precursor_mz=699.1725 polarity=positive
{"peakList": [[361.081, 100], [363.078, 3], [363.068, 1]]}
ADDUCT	[2M+Na]+
NEUTRAL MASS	338.0912
FORMULA	C13H17F3N2O3S
INSTRUMENT	Bruker timsTOF Pro 2
COLLISION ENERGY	40 eV
CCS	256.5
